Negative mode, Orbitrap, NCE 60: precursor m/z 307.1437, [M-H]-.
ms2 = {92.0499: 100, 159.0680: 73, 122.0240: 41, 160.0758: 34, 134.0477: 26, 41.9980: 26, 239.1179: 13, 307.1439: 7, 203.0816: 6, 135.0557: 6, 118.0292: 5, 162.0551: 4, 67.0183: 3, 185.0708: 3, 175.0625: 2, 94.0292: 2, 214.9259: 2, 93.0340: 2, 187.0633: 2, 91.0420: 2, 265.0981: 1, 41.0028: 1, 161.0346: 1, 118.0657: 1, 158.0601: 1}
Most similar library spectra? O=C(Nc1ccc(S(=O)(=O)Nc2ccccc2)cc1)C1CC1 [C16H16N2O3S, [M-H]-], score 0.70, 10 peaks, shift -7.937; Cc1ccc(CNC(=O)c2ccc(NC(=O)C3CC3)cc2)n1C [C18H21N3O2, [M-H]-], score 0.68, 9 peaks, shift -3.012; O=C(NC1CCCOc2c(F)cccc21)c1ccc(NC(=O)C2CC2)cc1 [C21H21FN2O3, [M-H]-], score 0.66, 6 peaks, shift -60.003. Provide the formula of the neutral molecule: C19H20N2O2. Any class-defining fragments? 41.9980 = cyanate. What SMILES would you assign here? CC(NC(=O)c1ccc(NC(=O)C2CC2)cc1)c1ccccc1.
